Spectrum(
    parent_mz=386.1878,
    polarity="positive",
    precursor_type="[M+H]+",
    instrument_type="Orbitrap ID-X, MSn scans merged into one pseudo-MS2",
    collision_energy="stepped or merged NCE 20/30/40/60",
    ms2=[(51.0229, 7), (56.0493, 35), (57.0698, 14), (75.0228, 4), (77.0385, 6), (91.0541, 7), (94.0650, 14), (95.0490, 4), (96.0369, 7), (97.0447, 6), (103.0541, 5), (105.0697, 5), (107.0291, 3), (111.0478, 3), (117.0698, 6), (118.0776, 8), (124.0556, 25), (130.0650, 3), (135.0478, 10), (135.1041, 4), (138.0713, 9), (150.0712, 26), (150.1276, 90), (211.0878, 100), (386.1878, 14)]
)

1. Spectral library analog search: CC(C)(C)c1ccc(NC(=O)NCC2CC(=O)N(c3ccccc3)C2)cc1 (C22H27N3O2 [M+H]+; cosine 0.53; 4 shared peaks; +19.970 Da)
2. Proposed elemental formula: C21H24FN3O3
3. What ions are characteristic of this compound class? 57.0698 = butyl cation
4. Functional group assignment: urea; carbamate; benzene ring; aryl fluoride
5. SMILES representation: CC(C)(C)c1ccc(NC(=O)NCC2CN(c3ccc(F)cc3)C(=O)O2)cc1
